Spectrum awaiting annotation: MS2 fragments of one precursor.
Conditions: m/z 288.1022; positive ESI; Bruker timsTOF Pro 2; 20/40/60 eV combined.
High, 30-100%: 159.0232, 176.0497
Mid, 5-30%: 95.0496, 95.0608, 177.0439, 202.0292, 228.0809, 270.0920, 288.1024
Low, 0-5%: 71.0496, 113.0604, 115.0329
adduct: [M+H]+
neutral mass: 287.0940
precursor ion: C11H18N3O4S+
fragments: 228.0809 C9H14N3O2S+, 176.0497 C5H10N3O2S+, 159.0232 C5H7N2O2S+
neutral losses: C2H4O2 (acetic acid) to 228.0809
formula: C11H17N3O4S
rdbe: 5
groups: carboxylic acid, sulfonamide, imidazole
smiles: Cc1nc(S(=O)(=O)NC2(CC(=O)O)CCC2)cn1C
